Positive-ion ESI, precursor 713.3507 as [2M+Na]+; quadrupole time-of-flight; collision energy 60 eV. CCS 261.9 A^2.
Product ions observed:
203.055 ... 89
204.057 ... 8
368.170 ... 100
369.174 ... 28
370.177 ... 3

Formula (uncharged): C17H23N5O3. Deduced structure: n1(CC(=O)NC)cc(NC(=O)N2CCCCC2c2ccc(C)o2)cn1. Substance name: N-{1-[(methylcarbamoyl)methyl]-1H-pyrazol-4-yl}-2-(5-methylfuran-2-yl)piperidine-1-carboxamide.
